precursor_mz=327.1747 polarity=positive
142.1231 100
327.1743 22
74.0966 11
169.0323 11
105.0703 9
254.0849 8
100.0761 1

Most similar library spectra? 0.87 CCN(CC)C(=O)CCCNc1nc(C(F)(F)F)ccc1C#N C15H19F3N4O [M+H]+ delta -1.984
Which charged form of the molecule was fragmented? [M+H]+
Molecular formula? C16H26N2O3S
Fragmentation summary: 254.0849 C12H16NO3S+, 169.0323 C8H9O2S+, 142.1231 C8H16NO+, 105.0703 C8H9+, 74.0966 C4H12N+
Which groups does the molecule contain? amide, sulfonamide, benzene ring
What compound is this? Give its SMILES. CCN(CC)C(=O)CCCNS(=O)(=O)c1ccc(C)cc1C
Instrument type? Bruker timsTOF Pro 2
Which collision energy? 20 eV
Collision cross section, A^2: 178.2
